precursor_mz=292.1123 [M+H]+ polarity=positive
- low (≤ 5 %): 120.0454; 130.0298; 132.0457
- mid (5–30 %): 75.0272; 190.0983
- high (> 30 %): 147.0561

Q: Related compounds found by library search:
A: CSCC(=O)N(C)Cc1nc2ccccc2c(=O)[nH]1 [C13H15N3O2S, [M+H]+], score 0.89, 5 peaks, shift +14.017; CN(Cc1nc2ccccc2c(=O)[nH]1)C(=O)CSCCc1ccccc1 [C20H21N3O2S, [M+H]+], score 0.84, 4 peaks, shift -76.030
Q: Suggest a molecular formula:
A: C14H17N3O2S
Q: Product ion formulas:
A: 190.0983 C10H12N3O+; 147.0561 C8H7N2O+; 75.0272 C3H7S+
Q: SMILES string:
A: CSC(C)C(=O)N(C)Cc1nc2ccccc2c(=O)[nH]1
Q: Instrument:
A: Bruker timsTOF Pro 2
Q: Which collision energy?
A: 40 eV
Q: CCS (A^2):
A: 166.2
